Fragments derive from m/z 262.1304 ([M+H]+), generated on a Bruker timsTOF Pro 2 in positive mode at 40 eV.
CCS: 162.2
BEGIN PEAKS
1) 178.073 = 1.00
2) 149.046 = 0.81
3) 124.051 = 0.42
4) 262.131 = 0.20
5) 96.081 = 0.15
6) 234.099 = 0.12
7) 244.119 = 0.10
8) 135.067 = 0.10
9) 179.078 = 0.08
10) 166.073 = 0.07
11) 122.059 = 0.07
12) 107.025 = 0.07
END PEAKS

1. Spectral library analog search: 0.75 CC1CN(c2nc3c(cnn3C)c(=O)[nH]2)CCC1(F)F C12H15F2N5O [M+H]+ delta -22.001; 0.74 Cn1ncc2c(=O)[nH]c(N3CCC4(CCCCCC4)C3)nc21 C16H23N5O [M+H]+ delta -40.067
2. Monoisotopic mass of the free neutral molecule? 261.1226
3. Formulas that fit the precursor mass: C7H18F3N5S (-1.4 ppm), C12H15N5O2 (+2.1 ppm), C9H16FN5O3 (-2.3 ppm), C9H19ClF3N3 (+4.5 ppm), C6H17F2N5O4 (-6.7 ppm); 11 CHNOPSFCl formulas within 10 ppm
4. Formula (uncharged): C12H15N5O2
5. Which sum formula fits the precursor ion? C12H16N5O2+
6. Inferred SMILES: Cn1ncc2c(=O)[nH]c(N3CC(O)C4(CC4)C3)nc21
